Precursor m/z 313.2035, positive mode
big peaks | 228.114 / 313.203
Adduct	[M+H]+
Formula	C18H24N4O
Fragments	228.114 C13H14N3O+
Groups	amide; tertiary amine; benzene ring; piperazine; pyrazole
Smiles	CN1CCN(C(=O)c2cc(Cc3ccccc3)n[nH]2)C(C)(C)C1
Instrument	Bruker timsTOF Pro 2
Collision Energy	20 eV
